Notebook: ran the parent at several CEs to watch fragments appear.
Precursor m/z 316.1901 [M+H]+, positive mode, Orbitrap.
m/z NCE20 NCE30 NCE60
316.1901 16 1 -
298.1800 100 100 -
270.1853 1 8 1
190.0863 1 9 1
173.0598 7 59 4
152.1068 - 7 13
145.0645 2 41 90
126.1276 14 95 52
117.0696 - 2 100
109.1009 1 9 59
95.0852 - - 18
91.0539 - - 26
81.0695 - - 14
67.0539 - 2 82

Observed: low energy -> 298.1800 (C19H24NO2+) base peak; high energy -> 117.0696 (C9H9+) base peak.
{"fragments": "298.1800 C19H24NO2+; 173.0598 C11H9O2+; 152.1068 C9H14NO+; 145.0645 C10H9O+; 126.1276 C8H16N+; 117.0696 C9H9+; 109.1009 C8H13+; 95.0852 C7H11+", "formula": "C19H25NO3", "class": "Phenylpropanoids and polyketides / Phenylpropanoic acids", "smiles": "O=C(O)C(CC(=O)N1CC2CCCCC2C1)Cc1ccccc1", "name": "Mitiglinide"}
